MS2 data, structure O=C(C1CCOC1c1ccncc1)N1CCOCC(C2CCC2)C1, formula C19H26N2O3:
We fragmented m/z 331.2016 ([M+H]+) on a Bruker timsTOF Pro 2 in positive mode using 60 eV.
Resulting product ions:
79.0420/12% C5H5N+;80.0500/22% C5H6N+;120.0449/26% C7H6NO+;120.0813/19% C8H10N+;133.0526/12% C8H7NO+;146.0606/16% C9H8NO+;148.0399/70% C8H6NO2+;148.0763/100% C9H10NO+
